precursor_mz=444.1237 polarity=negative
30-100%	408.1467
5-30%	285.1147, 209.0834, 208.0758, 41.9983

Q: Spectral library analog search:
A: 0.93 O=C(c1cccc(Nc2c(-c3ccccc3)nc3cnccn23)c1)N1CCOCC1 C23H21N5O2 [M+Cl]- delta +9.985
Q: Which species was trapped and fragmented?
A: [M+Cl]-
Q: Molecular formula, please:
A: C24H19N5O2
Q: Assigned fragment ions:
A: 408.1467 C24H18N5O2-, 285.1147 C18H13N4-, 209.0834 C12H9N4-, 41.9983 CNO-
Q: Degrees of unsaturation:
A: 18
Q: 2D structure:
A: c1coc(CNC(=O)c2cccc(Nc3c(-c4ccccc4)nc4cnccn34)c2)c1
Q: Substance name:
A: N-[(FURAN-2-YL)METHYL]-3-({2-PHENYLIMIDAZO[1,2-A]PYRAZIN-3-YL}AMINO)BENZAMIDE
Q: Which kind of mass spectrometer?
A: Orbitrap ID-X
Q: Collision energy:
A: merged NCE 15/20/60
